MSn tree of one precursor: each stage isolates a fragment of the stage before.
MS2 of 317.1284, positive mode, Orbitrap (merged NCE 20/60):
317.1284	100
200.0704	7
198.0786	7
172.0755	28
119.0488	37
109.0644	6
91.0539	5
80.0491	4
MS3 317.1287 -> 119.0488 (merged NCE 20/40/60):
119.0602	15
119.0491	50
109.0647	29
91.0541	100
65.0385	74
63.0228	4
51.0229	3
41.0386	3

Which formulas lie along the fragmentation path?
C20H17N2O2+ -(C12H10N2O)-> C8H7O+
So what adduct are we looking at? [M+H]+
State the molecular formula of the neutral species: C20H16N2O2
Exam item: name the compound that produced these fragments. N-(4-isonicotinoylphenyl)-3-methylbenzamide
Give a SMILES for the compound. Cc1cccc(C(=O)Nc2ccc(C(=O)c3ccncc3)cc2)c1
